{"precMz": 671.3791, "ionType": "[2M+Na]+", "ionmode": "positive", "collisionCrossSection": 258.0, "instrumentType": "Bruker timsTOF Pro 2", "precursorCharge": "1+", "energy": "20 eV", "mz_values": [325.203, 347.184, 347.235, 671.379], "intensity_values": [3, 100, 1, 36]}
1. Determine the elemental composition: C19H24N4O
2. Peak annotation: 347.184 C19H24N4NaO+
